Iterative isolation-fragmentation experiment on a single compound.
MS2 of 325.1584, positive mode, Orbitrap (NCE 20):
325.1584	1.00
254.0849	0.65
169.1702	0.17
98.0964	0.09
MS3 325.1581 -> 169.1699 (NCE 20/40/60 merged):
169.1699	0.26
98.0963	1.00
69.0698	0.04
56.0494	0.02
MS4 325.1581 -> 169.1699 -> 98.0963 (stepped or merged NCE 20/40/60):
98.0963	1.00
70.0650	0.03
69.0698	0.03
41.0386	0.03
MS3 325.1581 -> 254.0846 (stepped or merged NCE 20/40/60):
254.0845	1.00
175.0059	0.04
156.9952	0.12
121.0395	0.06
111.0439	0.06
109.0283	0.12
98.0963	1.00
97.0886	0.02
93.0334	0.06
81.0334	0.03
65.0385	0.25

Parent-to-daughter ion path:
C16H25N2O3S+ -(C6H4O3S)-> C10H21N2+ -(C4H9N)-> C6H12N+
C16H25N2O3S+ -(C4H9N)-> C12H16NO3S+
ADDUCT: [M+H]+
FORMULA: C16H24N2O3S
SMILES: O=S(=O)(c1ccccc1O)N1CCC(CN2CCCC2)CC1
